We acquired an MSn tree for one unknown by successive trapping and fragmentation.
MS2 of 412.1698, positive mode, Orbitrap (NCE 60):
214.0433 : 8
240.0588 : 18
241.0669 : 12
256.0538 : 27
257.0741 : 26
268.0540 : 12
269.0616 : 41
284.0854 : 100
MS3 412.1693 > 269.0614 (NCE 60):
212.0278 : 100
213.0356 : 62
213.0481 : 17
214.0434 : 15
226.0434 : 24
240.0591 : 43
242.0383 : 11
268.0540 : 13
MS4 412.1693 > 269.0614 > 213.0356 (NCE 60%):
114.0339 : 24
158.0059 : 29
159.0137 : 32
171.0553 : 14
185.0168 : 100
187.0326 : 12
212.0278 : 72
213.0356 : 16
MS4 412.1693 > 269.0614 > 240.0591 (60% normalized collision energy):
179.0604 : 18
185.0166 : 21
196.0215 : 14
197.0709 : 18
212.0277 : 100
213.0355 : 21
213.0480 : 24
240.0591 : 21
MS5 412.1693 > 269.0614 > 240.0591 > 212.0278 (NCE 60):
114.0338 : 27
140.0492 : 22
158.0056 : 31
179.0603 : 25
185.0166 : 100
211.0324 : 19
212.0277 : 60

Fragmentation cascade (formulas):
C22H26N3O3S+ -(C8H15O2)-> C14H11N3OS+ -(C3H4O)-> C11H7N3S+
C22H26N3O3S+ -(C8H15O2)-> C14H11N3OS+ -(CHO)-> C13H10N3S+ -(C2H4)-> C11H6N3S+
{"adduct": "[M+H]+", "formula": "C22H25N3O3S", "smiles": "COc1ccc(-c2csc3ncnc(N4CCOCC5(CCOCC5)C4)c23)cc1"}
